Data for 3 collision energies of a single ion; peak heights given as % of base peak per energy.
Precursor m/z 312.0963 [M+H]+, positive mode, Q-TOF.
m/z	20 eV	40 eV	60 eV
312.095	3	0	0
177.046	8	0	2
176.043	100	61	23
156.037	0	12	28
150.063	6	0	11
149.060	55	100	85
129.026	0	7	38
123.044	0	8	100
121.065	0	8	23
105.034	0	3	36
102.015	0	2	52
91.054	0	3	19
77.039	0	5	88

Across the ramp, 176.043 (C6H5F3N3+) is the base peak at the low end and 123.044 (C7H7O2+) at the high end.
Question: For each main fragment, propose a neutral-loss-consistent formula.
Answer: 176.043 C6H5F3N3+, 156.037 C6H4F2N3+, 149.060 C9H9O2+, 129.026 C5H3F2N2+, 123.044 C7H7O2+, 121.065 C8H9O+, 105.034 C7H5O+, 91.054 C7H7+
Question: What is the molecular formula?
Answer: C14H12F3N3O2
Question: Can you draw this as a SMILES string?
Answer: FC(F)(F)c1ccnc(NCc2ccc3c(c2)OCCO3)n1
